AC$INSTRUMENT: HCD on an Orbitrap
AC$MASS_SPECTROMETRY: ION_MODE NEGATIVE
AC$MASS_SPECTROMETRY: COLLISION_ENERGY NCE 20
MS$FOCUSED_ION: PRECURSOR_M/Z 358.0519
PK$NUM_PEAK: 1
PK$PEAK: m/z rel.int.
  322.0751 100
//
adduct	[M+Cl]-
neutral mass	323.0825
candidate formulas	C18H14ClN3O (-0.1 ppm), C17H14N3O2P (+0.4 ppm), C9H15F5N3O2P (+0.9 ppm), C10H16Cl2FN7 (-1.0 ppm), C10H18ClN5O3S (+1.9 ppm); 31 CHNOPSFCl formulas within 5 ppm
formula	C18H14ClN3O
rdbe	13
groups	amide, benzene ring, pyrimidine, aryl chloride
smiles	O=C(Cc1ccc(Cl)cc1)Nc1cnc(-c2ccccc2)nc1
